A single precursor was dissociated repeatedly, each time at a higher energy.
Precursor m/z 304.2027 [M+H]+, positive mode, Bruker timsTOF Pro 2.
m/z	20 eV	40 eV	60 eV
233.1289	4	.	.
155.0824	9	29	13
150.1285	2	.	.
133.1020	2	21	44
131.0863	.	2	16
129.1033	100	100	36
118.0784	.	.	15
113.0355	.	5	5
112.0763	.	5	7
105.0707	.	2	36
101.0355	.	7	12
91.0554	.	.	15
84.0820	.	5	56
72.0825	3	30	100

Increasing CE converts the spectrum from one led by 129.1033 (C6H13N2O+) to one led by 72.0825 (C4H10N+).
Q: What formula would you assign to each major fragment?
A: 155.0824 C7H11N2O2+; 133.1020 C10H13+; 131.0863 C10H11+; 129.1033 C6H13N2O+; 118.0784 C9H10+; 105.0707 C8H9+; 101.0355 C3H5N2O2+; 91.0554 C7H7+
Q: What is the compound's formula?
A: C17H25N3O2
Q: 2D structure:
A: Cc1cc(C)cc(CCNC(=O)NCC(=O)N2CCCC2)c1
